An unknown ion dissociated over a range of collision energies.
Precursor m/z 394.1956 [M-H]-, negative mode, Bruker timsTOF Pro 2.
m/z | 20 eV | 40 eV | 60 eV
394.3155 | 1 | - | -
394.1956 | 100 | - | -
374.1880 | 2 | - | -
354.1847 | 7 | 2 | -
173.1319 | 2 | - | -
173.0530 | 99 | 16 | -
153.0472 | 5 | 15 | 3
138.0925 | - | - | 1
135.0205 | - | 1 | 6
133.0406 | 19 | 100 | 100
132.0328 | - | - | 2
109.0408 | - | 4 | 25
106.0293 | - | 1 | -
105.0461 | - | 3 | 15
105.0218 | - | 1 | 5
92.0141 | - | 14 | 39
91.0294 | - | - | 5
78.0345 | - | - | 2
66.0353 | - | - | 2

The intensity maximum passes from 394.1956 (C20H26F2N3O3-) at low energy to 133.0406 (C7H5N2O-) at high energy.
Formula: C20H27F2N3O3
Smiles: O=C(Nc1cccc(OCC(F)F)n1)C1CCC(NC(=O)C2CCCC2)CC1
